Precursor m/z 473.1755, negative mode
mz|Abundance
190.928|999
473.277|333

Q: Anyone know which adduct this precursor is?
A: [M+HCOO]-
Q: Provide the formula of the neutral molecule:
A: C21H22F2N6O2
Q: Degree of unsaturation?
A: 13
Q: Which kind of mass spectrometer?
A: Orbitrap ID-X
Q: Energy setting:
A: 20% (normalized)
